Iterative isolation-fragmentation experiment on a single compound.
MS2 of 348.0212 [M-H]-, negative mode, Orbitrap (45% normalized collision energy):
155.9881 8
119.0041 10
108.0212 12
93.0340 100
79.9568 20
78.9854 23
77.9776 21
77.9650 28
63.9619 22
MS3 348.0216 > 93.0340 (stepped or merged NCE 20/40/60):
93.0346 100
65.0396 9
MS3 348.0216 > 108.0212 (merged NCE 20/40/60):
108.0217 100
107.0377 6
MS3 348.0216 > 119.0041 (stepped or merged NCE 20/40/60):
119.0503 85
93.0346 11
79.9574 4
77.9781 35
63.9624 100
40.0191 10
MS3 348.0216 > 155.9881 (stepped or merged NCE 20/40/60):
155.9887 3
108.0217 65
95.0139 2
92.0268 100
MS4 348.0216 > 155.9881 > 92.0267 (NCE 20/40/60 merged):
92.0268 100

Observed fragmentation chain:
C12H14NO7S2- -(C6H9NO6S2)-> C6H5O-
C12H14NO7S2- -(C6H10NO5S2)-> C6H4O2-
C12H14NO7S2- -(C9H9O5S)-> C3H5NO2S-
C12H14NO7S2- -(C6H10NO4S)-> C6H4O3S- -(O2S)-> C6H4O-
So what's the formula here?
C12H15NO7S2
What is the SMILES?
CC1(NS(=O)(=O)c2ccc(O)c(C(=O)O)c2)CCS(=O)(=O)C1
